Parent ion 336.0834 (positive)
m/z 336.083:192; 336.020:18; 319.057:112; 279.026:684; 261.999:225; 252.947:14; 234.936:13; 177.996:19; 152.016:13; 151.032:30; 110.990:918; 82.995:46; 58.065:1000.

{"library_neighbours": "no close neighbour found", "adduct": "[M+H]+", "neutral_mass": "335.0762", "formula": "C15H17N3O2S2", "precursor_ion": "C15H18N3O2S2+", "smiles": "CCN1CCc2c(sc(NC(=O)c3cccs3)c2C(N)=O)C1", "instrument": "Orbitrap ID-X, MSn scans merged into one pseudo-MS2", "collision_energy": "stepped or merged NCE 15/20/40/60"}
